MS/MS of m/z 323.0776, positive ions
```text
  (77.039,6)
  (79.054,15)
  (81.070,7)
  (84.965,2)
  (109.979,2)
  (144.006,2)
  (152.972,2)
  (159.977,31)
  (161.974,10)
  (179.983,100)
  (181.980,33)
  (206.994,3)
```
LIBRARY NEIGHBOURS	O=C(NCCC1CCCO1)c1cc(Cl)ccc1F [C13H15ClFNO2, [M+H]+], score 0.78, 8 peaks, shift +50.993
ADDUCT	[M+H]+
NEUTRAL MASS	322.0696
CANDIDATE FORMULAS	C15H18Cl2F2O (+0.1 ppm), C13H14ClF3N2O2 (+2.3 ppm), C17H11FN4S (+4.6 ppm); 83 CHNOPSFCl formulas within 10 ppm
FORMULA	C13H14ClF3N2O2
PRECURSOR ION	C13H15ClF3N2O2+
GROUPS	amide, alcohol, pyridine, trifluoromethyl, aryl chloride
SMILES	O=C(NC(CO)C1CCC1)c1ncc(C(F)(F)F)cc1Cl
INSTRUMENT	Bruker timsTOF Pro 2
COLLISION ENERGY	60 eV
CCS	166.7
